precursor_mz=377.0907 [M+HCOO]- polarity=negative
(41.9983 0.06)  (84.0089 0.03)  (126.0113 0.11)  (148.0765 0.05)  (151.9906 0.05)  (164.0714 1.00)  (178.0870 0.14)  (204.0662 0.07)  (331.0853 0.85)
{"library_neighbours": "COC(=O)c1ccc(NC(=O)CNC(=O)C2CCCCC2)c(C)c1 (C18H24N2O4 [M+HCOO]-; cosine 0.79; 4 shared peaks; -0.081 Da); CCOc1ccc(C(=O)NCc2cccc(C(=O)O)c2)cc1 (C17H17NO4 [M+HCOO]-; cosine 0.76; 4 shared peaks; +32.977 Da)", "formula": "C17H17ClN2O3", "precursor_ion": "C18H18ClN2O5-", "smiles": "O=C(CN1C(=O)C2C3CCC(C3)C2C1=O)Nc1cccc(Cl)c1", "name": "N-(3-chlorophenyl)-2-(1,3-dioxooctahydro-2H-4,7-methanoisoindol-2-yl)acetamide", "instrument": "Orbitrap ID-X, MSn scans merged into one pseudo-MS2", "collision_energy": "stepped or merged NCE 15/20/40/60"}
